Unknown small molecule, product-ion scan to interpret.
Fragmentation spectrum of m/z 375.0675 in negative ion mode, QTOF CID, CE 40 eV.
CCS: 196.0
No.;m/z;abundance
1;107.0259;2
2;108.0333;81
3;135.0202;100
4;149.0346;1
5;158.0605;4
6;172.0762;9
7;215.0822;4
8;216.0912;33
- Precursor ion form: [M-H]-
- Neutral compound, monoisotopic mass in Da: 376.0745
- Assign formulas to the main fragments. 216.0912 C12H12N2O2-; 215.0822 C12H11N2O2-; 135.0202 C6H3N2O2-; 108.0333 C5H4N2O-
- What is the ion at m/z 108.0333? C5H4N2O-
- Top-ranked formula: C19H18Cl2N2O2
- Best-matching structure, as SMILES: O=C(CC1C=CCC1)Nc1ccc(=O)n(Cc2ccc(Cl)c(Cl)c2)c1
